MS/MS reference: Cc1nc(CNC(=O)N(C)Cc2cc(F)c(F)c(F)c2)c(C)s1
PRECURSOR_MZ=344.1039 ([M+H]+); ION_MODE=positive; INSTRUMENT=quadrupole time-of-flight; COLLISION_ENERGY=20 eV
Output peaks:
ProductMz: 169.044 126.038 344.104 171.040 176.069 128.034
height: 1.00 0.51 0.10 0.05 0.04 0.03
annotation: [C7H9N2OS+] [C6H8NS+] [C15H17F3N3OS+] - [C8H9F3N+] -
CCS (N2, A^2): 175.4
